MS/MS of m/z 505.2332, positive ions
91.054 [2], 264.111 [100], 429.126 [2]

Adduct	[2M+Na]+
Formula	C14H15N3O
Fragments	264.111 C14H15N3NaO+
Groups	amide, benzene ring, pyrazole
Smiles	Cc1cc(C(=O)NC2CC2c2ccccc2)[nH]n1
Instrument	Bruker timsTOF Pro 2
Collision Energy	20/40 eV combined
Ccs	226.1
